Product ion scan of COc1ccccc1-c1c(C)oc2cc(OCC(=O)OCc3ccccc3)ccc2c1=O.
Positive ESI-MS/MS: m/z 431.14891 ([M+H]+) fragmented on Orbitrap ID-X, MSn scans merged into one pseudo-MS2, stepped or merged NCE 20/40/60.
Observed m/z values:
65.03848[22.5] "C5H5+"
77.03853[8.4] "C6H5+"
78.04637[6.8] "C6H6+"
91.05407[50.1] "C7H7+"
103.05414[9.6] "C8H7+"
108.02045[7.6]
119.08538[9.0]
131.04901[46.0] "C9H7O+"
132.05678[30.1] "C9H8O+"
235.07528[7.9] "C16H11O2+"
237.05460[6.5] "C15H9O3+"
251.07015[7.4] "C16H11O3+"
254.09369[79.9] "C16H14O3+"
263.07018[15.6] "C17H11O3+"
265.04940[10.3] "C16H9O4+"
266.09367[25.8] "C17H14O3+"
267.10153[42.1] "C17H15O3+"
279.06526[7.1] "C17H11O4+"
295.09654[36.5] "C18H15O4+"
431.14830[100.0] "C26H23O6+"
